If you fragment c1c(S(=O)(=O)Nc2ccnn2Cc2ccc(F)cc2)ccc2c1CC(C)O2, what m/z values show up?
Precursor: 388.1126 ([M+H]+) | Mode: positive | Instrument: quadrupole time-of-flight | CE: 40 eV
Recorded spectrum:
83.0294 / 3
109.0452 / 100 C7H6F+
133.0655 / 8
149.0608 / 4
190.0783 / 3 C10H9FN3+
